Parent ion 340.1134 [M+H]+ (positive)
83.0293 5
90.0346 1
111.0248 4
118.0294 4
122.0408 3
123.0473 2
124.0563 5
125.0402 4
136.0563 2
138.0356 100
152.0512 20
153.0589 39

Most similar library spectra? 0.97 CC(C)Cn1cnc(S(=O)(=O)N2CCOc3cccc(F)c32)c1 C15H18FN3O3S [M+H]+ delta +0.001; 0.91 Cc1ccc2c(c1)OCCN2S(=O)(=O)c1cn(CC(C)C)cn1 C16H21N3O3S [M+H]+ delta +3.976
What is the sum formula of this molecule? C15H18FN3O3S
Which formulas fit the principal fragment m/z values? 152.0512 C8H7FNO+, 138.0356 C7H5FNO+, 125.0402 C7H6FO+, 124.0563 C7H7FN+, 122.0408 C7H5FN+, 111.0248 C6H4FO+, 83.0293 C5H4F+
SMILES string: CCC(C)n1cnc(S(=O)(=O)N2CCOc3cccc(F)c32)c1
Instrument: Bruker timsTOF Pro 2
CE: 60 eV
CCS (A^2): 175.6
